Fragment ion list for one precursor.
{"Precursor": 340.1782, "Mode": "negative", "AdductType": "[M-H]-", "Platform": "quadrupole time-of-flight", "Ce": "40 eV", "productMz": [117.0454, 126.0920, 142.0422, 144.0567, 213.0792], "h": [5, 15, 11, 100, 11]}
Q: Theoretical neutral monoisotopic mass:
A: 341.1852
Q: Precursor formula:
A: C18H22N5O2-
Q: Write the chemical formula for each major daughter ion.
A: 144.0567 C8H6N3-; 142.0422 C8H4N3-; 126.0920 C7H12NO-
Q: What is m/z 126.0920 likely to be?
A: C7H12NO-
Q: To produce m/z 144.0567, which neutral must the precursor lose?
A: C10H16N2O2
Q: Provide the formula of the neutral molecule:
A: C18H23N5O2
Q: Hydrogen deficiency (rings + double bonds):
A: 10
Q: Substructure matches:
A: amide, lactam, benzene ring, imidazole
Q: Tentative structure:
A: CN1CCCCC(C(=O)NC2CN(c3nc4ccccc4[nH]3)C2)C1=O
Q: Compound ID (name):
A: N-[1-(1H-1,3-benzodiazol-2-yl)azetidin-3-yl]-1-methyl-2-oxoazepane-3-carboxamide
